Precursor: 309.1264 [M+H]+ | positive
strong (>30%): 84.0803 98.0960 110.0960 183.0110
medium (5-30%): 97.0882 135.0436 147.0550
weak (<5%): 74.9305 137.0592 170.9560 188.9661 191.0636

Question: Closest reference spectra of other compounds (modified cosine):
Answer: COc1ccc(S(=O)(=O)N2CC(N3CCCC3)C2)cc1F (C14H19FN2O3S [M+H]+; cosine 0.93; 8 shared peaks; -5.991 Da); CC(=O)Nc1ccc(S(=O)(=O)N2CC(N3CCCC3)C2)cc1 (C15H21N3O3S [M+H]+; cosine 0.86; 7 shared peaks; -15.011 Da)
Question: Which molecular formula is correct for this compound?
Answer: C15H20N2O3S
Question: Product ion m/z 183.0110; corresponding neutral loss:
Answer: C7H14N2
Question: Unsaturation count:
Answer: 7
Question: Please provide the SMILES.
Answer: O=S(=O)(c1ccc2c(c1)CCO2)N1CC(N2CCCC2)C1
Question: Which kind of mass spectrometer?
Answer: Orbitrap ID-X
Question: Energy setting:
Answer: NCE 45%
